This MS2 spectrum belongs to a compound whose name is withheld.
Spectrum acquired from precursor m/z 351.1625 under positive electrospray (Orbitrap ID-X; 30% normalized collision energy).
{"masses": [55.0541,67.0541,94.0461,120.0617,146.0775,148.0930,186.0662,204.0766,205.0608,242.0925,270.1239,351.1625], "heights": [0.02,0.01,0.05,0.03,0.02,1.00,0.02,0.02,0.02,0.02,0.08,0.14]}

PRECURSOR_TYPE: [M+H]+
Provide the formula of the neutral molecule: C17H20F2N4O2
Compound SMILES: Cc1cc(-c2nc(C(=O)NC3CCN(CC(F)F)CC3)co2)ccn1
